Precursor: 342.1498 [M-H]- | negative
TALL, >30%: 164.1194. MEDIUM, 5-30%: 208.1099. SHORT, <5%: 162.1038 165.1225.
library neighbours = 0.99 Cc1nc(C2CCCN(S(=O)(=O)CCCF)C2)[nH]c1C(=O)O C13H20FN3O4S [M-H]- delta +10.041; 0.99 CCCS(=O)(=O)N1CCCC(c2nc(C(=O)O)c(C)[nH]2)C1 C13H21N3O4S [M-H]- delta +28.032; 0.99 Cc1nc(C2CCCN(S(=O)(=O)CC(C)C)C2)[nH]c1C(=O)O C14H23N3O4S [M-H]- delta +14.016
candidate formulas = C15H25N3O4S (+1.5 ppm), C12H27Cl2N5O2 (+8.4 ppm), C11H21N9O2S (+9.3 ppm); 50 CHNOPSFCl formulas within 10 ppm
formula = C15H25N3O4S
smiles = Cc1nc(C2CCCN(S(=O)(=O)CCC(C)C)C2)[nH]c1C(=O)O
instrument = Bruker timsTOF Pro 2
collision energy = 40 eV
ccs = 174.8
